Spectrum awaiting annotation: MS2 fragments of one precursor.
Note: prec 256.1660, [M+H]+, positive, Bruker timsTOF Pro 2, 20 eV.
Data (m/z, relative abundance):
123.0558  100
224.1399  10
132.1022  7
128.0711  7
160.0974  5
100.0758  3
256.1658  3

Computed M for [M+H]+: 256.1660 - 1.0073 = 255.1587
Exam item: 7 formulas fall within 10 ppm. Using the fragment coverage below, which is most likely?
C12H21N3O3 +1.7 ppm, 100%
C9H22FN3O4 -2.8 ppm, 13%
C7H22ClN7O +5.0 ppm, 7%
C10H18FN7 -8.0 ppm, 0%
C12H21F4N -9.0 ppm, 0%
Formula C12H21N3O3 matches the most product ion signal (+1.7 ppm, 4 rings plus double bonds).
Key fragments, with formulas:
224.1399 C11H18N3O2+, loss of methanol (CH4O)
160.0974 C7H14NO3+, loss of C5H8N2
132.1022 C6H14NO2+, loss of C6H8N2O
128.0711 C6H10NO2+, loss of C6H12N2O
123.0558 C6H7N2O+, loss of C6H15NO2
This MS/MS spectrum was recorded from COCCN(CCOC)C(=O)c1cnn(C)c1C, which has the formula C12H21N3O3.
Alternative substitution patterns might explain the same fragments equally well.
